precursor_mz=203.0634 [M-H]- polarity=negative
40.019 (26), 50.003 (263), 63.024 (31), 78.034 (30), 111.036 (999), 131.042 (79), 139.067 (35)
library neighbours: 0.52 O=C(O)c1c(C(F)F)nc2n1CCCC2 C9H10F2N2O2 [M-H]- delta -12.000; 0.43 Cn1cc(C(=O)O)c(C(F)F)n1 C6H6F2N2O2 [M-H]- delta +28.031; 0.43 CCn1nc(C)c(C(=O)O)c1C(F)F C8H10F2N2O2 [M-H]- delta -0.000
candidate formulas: C13H13Cl (+0.5 ppm), C8H10F2N2O2 (-1.8 ppm), C11H9FN2O (+3.8 ppm), C9H14FO2P (-4.3 ppm)
formula: C8H10F2N2O2
precursor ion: C8H9F2N2O2-
fragments: 139.067 C7H8FN2-; 131.042 C5H5F2N2-; 111.036 C5H4FN2-
smiles: n1(C(C)C(=O)O)nc(C(F)F)cc1C
instrument: Orbitrap ID-X
collision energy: NCE 60%
